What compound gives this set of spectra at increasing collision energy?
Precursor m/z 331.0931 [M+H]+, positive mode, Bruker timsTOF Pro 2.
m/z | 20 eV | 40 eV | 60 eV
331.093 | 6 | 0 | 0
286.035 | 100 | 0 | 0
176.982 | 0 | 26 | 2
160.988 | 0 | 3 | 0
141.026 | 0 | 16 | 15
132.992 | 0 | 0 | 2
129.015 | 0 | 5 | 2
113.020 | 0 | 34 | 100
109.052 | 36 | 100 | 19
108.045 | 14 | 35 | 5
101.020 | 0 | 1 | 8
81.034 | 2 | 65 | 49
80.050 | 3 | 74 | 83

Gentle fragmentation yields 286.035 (C12H10F2NO3S+) as the main ion, while stronger fragmentation makes 113.020 (C6H3F2+) the main ion.
Formula	C14H16F2N2O3S
Smiles	CN(C)C(CNS(=O)(=O)c1cc(F)ccc1F)c1ccco1
